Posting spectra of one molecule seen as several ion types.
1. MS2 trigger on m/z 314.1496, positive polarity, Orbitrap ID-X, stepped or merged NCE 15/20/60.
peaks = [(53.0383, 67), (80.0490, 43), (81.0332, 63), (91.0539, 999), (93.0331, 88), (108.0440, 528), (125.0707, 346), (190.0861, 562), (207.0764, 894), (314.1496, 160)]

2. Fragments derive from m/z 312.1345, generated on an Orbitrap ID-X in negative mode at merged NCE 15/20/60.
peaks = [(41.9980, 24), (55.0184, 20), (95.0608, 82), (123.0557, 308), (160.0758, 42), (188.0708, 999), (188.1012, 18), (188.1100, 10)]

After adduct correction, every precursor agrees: 313.1423 from 314.1496 as [M+H]+; 313.1418 from 312.1345 as [M-H]-.
formula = C17H19N3O3
fragments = from the [M-H]- precursor, 188.0708 C11H10NO2-; 160.0758 C10H10NO-; 123.0557 C6H7N2O-; 95.0608 C5H7N2-
smiles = CC(=NNC(=O)CCC(=O)NCc1ccccc1)c1ccco1
